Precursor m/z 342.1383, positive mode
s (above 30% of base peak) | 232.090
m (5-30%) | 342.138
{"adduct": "[M+H]+", "formula": "C17H19N5OS", "fragments": "232.090 C12H14N3S+", "smiles": "Cc1ccc(OCC2CCN(c3ncnc4sccc34)CC2)nn1", "instrument": "Orbitrap ID-X", "collision_energy": "15% (normalized)"}
